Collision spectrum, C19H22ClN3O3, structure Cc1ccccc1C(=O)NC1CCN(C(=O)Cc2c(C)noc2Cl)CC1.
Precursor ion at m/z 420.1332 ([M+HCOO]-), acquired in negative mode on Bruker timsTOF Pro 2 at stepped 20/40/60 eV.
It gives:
  m/z (Th)  intensity assignment
================================
   374.128       1000 C19H21ClN3O3-
   338.150        248 C19H20N3O3-
   333.100        229 C17H18ClN2O3-
   269.134         27
   269.129         31
   217.133         22 C13H17N2O-
Ion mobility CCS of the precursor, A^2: 201.4
